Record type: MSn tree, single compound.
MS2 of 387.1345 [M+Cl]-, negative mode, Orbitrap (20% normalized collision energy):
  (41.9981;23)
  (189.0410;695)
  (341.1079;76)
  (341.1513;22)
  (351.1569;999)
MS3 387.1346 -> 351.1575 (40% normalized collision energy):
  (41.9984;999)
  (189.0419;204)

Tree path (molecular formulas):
C18H20ClN6O2- -(ClH)-> C18H19N6O2-
FORMULA	C18H20N6O2
SMILES	O=C(NCc1nc(-c2ccco2)n[nH]1)N1CCC(c2ccccn2)CC1
